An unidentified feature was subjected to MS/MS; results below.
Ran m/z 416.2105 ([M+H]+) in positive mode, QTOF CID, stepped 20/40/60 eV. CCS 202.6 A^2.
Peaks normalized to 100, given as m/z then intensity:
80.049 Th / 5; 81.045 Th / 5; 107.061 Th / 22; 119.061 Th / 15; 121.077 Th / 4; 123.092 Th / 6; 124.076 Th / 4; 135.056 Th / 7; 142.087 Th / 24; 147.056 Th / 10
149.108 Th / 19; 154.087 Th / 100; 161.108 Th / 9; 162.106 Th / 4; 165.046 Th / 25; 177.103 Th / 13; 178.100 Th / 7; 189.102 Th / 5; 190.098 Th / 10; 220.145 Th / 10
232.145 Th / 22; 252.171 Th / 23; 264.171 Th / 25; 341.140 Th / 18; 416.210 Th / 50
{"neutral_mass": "415.2020", "formula": "C21H26FN5O3", "rdbe": "11", "smiles": "COCCN1C(=O)CC(CNc2nc3cc(F)ccc3o2)C1c1cnn(C(C)C)c1"}
